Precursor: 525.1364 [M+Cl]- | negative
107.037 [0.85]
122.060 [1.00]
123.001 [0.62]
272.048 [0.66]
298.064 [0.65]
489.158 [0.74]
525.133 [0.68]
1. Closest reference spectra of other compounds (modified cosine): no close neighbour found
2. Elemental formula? C26H26N4O4S
3. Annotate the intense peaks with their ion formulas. 489.158 C26H25N4O4S-
4. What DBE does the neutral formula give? 16
5. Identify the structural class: Organoheterocyclic compounds / Thienopyrimidines
6. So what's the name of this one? N-(3-METHOXYPHENYL)-1-[3-(3-METHOXYPHENYL)-4-OXO-3H,4H-THIENO[3,2-D]PYRIMIDIN-2-YL]PIPERIDINE-3-CARBOXAMIDE
7. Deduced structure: c1cc(OC)cc(-n2c(N3CCCC(C(=O)Nc4cccc(OC)c4)C3)nc3ccsc3c2=O)c1
8. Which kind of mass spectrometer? Orbitrap ID-X
9. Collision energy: stepped or merged NCE 15/20/60
